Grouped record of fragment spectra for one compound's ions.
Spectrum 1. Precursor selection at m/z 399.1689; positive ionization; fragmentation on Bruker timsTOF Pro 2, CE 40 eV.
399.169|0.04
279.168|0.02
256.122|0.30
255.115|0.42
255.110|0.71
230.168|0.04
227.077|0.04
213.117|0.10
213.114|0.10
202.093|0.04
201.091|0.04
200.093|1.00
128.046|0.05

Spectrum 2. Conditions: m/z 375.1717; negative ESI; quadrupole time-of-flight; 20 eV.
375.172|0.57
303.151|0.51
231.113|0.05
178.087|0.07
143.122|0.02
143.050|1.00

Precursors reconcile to 376.1797 from 399.1689 as [M+Na]+; 376.1790 from 375.1717 as [M-H]-.
1. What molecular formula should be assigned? C23H24N2O3
2. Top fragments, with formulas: from the [M-H]- precursor, 303.151 C20H19N2O-; 231.113 C13H15N2O2-; 178.087 C10H12NO2-; 143.050 C10H7O-
3. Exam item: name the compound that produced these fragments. N-{4-[(dimethylcarbamoyl)methyl]phenyl}-2-(naphthalen-1-yloxy)propanamide
4. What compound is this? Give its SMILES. O(c1cccc2ccccc12)C(C)C(=O)Nc1ccc(CC(=O)N(C)C)cc1
